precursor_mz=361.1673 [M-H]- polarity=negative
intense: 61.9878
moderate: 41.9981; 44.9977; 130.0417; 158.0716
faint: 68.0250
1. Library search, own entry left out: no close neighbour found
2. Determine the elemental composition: C21H22N4O2
3. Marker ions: 41.9981 = cyanate
4. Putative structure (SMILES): n1(C)cc(C(=O)NCC2(C(O)c3ccccc3)CC2)c(-c2cccnc2)n1
5. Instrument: Orbitrap ID-X
6. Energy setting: NCE 60%
